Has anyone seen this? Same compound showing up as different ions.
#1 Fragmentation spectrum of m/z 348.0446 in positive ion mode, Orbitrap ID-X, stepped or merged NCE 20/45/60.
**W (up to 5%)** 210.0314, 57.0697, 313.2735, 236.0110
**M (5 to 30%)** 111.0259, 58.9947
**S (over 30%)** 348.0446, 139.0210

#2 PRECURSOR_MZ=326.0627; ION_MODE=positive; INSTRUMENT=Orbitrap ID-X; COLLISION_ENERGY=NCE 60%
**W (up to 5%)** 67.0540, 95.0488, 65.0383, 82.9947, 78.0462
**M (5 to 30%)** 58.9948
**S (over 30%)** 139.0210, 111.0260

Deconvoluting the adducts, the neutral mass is 325.0554 from 348.0446 as [M+Na]+; 325.0554 from 326.0627 as [M+H]+.
Identify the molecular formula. C13H15N3O3S2. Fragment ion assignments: from the [M+Na]+ precursor, 210.0314 C6H9N3NaO2S+; 139.0210 C7H7OS+; 111.0259 C6H7S+. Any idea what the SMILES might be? c1(S(=O)(=O)NC(=O)c2csc(C)c2C)cnc2n1CCC2.
